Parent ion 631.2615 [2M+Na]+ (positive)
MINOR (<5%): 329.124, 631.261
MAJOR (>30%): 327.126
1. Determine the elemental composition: C15H20N4OS
2. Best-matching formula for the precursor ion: C30H40N8NaO2S2+
3. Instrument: Bruker timsTOF Pro 2
4. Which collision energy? 20 eV
5. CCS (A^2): 251.6
